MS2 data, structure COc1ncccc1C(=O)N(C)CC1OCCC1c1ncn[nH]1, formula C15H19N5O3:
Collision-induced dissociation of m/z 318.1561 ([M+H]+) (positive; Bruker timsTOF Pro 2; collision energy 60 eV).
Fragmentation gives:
68.0503: 3% <C4H6N+>
78.0338: 100% <C5H4N+>
80.0502: 24% <C5H6N+>
82.0408: 6% <C3H4N3+>
106.0296: 19% <C6H4NO+>
107.0480: 3%
108.0444: 28% <C6H6NO+>
108.0569: 6% <C5H6N3+>
120.0549: 2% <C6H6N3+>
122.0736: 5%
124.0519: 3% <C5H6N3O+>
134.0711: 3% <C7H8N3+>
136.0404: 79% <C7H6NO2+>
148.0867: 3% <C8H10N3+>
150.0676: 4% <C7H8N3O+>
152.0809: 3% <C7H10N3O+>
